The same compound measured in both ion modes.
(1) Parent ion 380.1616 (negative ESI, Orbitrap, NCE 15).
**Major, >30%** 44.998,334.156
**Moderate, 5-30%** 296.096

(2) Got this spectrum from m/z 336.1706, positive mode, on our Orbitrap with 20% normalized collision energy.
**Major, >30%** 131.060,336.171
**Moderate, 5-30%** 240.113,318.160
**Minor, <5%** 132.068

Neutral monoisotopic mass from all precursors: 335.1634 from 380.1616 as [M+HCOO]-; 335.1633 from 336.1706 as [M+H]+.
Formula: C20H21N3O2
Fragments: from the [M+HCOO]- precursor, 334.156 C20H20N3O2-
Smiles: O=C(Nc1cccc(OCc2cn3ccccc3n2)c1)C1CCCC1
